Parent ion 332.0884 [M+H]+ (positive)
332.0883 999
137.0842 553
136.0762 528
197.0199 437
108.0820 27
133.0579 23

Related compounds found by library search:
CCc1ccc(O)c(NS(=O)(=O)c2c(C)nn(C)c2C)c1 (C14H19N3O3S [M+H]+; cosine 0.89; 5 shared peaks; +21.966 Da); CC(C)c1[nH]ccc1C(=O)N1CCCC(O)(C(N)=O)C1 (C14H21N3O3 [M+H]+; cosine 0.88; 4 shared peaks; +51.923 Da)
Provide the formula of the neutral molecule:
C13H15F2N3O3S
Top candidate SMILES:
O=S(=O)(Nc1cc(CC)ccc1O)c1cnn(CC(F)F)c1
Give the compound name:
1-(2,2-difluoroethyl)-N-(5-ethyl-2-hydroxyphenyl)-1H-pyrazole-4-sulfonamide
Instrument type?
Bruker timsTOF Pro 2
Collision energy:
20 eV
Collision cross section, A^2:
173.5
